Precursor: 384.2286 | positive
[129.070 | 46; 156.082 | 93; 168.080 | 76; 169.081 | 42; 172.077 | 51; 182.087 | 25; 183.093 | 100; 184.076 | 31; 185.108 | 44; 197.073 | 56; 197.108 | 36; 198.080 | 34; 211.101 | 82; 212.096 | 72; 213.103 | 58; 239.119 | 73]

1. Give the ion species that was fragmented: [M+H]+
2. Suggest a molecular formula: C22H29N3O3
3. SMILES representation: CCN1CCc2nc3ccccc3c(C(=O)N(C)CC3(O)CCOCC3)c2C1
4. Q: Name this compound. 2-ethyl-N-[(4-hydroxyoxan-4-yl)methyl]-N-methyl-1H,2H,3H,4H-benzo[b]1,6-naphthyridine-10-carboxamide
5. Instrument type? Bruker timsTOF Pro 2
6. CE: 60 eV
7. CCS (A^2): 195.2
